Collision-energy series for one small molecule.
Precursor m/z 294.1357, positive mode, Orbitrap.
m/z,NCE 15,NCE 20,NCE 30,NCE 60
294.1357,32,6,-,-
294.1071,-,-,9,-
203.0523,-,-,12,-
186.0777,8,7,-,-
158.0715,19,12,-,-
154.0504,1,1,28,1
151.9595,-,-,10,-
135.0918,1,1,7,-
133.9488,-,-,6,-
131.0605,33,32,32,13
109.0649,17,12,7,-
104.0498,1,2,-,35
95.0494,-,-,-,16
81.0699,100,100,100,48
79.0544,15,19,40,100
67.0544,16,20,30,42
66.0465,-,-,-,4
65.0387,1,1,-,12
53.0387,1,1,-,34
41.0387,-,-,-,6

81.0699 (C6H9+) rules the low-energy spectrum, and 79.0544 (C6H7+) rules the high-energy one.
1. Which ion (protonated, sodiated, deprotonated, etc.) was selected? [M+H]+
2. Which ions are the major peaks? 131.0605 C8H7N2+, 81.0699 C6H9+, 79.0544 C6H7+, 67.0544 C5H7+, 65.0387 C5H5+, 53.0387 C4H5+
3. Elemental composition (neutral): C16H15N5O
4. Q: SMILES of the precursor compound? c1ccc(-c2n[nH]nc2-c2noc(C3CC4(CC4)C3)n2)cc1
